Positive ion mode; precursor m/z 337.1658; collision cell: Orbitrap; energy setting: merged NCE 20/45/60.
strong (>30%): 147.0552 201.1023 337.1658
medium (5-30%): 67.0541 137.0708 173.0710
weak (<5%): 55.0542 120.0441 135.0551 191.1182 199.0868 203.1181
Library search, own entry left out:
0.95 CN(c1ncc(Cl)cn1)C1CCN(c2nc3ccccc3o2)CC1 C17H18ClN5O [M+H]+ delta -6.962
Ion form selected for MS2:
[M+H]+
What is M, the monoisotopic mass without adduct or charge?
336.1586
Formulas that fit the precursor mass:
C19H20N4O2 (-0.3 ppm), C19H28OS2 (+1.1 ppm), C14H21ClN8 (+2.2 ppm), C12H20N10S (-2.3 ppm), C14H20F4N4O (+3.6 ppm); 22 CHNOPSFCl formulas within 5 ppm
State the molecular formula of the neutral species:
C19H20N4O2
Precursor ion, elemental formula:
C19H21N4O2+
Peak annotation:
203.1181 C12H15N2O+; 201.1023 C12H13N2O+; 173.0710 C10H9N2O+; 147.0552 C8H7N2O+; 137.0708 C7H9N2O+; 135.0551 C7H7N2O+; 67.0541 C5H7+; 55.0542 C4H7+
For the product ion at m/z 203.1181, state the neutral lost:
C7H6N2O
Functional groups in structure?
benzene ring; pyrrolidine
Connectivity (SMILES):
c1cc(C2CC2)nnc1OCC1CCN(c2nc3ccccc3o2)C1
